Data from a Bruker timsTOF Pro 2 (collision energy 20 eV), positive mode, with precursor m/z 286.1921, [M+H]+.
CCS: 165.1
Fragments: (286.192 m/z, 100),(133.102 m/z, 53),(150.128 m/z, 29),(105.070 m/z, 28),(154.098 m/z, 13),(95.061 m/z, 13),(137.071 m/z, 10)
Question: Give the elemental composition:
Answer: C17H23N3O
Question: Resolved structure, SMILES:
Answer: C(c1ccccc1C)C(C)NC(=O)CCc1cnn(C)c1
Question: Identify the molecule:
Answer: 3-(1-methyl-1H-pyrazol-4-yl)-N-[1-(2-methylphenyl)propan-2-yl]propanamide
